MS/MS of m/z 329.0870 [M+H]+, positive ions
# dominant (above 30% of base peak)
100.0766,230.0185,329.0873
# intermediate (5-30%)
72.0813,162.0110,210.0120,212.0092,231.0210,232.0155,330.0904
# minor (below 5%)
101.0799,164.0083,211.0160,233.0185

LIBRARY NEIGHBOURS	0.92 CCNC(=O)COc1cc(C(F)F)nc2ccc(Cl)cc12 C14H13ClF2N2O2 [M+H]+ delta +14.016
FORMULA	C15H15ClF2N2O2
FRAGMENTS	230.0185 C10H7ClF2NO+, 210.0120 C10H6ClFNO+, 100.0766 C5H10NO+
GROUPS	amide; benzene ring; pyridine; aryl chloride
SMILES	CC(C)NC(=O)COc1cc(C(F)F)nc2ccc(Cl)cc12
INSTRUMENT	Bruker timsTOF Pro 2
COLLISION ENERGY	stepped 20/40/60 eV
CCS	176.0
